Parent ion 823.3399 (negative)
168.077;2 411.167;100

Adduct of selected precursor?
[2M-H]-
Top-ranked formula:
C21H24N4O5
Major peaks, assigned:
411.167 C21H23N4O5-
Degrees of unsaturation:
12
Present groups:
amide, imide, urea, benzene ring, piperidine
Candidate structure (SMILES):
CC(C)CC(C(=O)N1CCC2(CC1)NC(=O)NC2=O)N1C(=O)c2ccccc2C1=O
Instrument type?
Bruker timsTOF Pro 2
CE:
20/40/60 eV combined
Collision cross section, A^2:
284.0
